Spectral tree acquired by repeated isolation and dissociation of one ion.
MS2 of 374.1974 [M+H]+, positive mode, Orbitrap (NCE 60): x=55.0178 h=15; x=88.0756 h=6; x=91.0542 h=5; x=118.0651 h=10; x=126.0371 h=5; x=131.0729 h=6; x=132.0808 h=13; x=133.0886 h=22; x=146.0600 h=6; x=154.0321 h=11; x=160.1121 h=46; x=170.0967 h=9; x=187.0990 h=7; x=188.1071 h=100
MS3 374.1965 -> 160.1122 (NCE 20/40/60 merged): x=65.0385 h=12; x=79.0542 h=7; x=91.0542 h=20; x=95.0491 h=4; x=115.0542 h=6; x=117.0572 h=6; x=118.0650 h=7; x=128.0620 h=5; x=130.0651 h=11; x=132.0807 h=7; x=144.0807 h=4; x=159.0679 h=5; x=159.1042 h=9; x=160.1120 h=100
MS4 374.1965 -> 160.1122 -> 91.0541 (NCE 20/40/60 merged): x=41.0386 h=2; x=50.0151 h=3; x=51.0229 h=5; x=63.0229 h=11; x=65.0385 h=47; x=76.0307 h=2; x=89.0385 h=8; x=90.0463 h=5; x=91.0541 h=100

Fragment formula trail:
C22H24N5O+ -(C11H10N4O)-> C11H14N+ -(C4H7N)-> C7H7+
Predicted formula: C22H23N5O
What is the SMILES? c1ccc(CNc2cc(-c3ccccn3)nc(C)n2)cc1N1CCCCC1=O
